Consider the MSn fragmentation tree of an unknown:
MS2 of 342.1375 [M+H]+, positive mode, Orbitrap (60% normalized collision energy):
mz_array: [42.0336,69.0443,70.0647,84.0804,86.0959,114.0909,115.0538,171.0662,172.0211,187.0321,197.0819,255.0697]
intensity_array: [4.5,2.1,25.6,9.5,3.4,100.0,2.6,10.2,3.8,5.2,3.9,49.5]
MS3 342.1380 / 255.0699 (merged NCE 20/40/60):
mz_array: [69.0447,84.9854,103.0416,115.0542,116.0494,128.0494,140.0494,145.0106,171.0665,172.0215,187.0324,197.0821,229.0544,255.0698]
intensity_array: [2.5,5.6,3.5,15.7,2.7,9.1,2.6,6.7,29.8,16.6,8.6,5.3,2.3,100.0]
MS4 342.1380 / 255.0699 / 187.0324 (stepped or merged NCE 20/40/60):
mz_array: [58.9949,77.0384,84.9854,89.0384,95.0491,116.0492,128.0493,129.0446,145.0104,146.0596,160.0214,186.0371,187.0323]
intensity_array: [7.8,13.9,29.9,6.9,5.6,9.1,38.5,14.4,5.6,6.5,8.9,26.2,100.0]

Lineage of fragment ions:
C17H20N5OS+, minus C4H9NO gives C13H11N4S+
Predicted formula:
C17H19N5OS
Which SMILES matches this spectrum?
c1ccc(-c2cc(SCCN3CCOCC3)n3ncnc3n2)cc1
Molecule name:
4-)2-)(5-Phenyl-)1,2,4(triazolo)1,5-a(pyrimidin-7-yl)sulfanyl(ethyl(morpholine
